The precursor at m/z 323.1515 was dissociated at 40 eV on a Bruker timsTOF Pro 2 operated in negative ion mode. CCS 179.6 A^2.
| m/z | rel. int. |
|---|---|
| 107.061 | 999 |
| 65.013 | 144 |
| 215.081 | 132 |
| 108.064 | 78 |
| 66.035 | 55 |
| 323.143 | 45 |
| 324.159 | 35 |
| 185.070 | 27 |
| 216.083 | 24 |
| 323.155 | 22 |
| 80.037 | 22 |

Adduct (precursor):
[M-H]-
Composition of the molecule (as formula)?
C18H20N4O2
Which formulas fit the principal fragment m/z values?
215.081 C12H11N2O2-; 107.061 C6H7N2-; 65.013 C3HN2-
Give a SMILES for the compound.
O=C(NCc1cccc(N2CCCC2=O)c1)c1cc(C2CC2)[nH]n1
